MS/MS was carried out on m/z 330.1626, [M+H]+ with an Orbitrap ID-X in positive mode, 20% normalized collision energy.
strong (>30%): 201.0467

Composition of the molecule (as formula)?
C20H24ClNO
What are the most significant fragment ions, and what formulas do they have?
201.0467 C13H10Cl+
Class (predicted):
Diphenylmethanes
Give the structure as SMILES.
C1CCCCN1CCOC(c1ccccc1)c1ccc(Cl)cc1
Name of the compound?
cloperastine
